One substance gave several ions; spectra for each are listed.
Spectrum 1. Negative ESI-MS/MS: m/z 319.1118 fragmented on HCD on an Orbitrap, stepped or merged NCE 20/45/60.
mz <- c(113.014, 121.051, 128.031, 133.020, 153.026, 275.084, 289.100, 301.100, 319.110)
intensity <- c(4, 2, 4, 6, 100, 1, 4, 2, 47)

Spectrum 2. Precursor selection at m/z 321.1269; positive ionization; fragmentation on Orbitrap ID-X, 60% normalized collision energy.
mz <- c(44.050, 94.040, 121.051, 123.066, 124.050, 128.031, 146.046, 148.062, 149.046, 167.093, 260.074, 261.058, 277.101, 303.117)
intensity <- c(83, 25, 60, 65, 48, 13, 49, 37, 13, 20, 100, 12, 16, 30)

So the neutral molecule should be 320.1191 from 319.1118 as [M-H]-; 320.1196 from 321.1269 as [M+H]+.
Give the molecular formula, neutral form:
C14H14F2N6O
Which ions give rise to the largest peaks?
from the [M+H]+ precursor, 303.117 C14H13F2N6+, 260.074 C12H8F2N5+, 148.062 C6H6N5+, 146.046 C6H4N5+, 44.050 C2H6N+
What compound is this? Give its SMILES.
Cn1ncc2c(NCCO)nc(Nc3ccc(F)c(F)c3)nc21
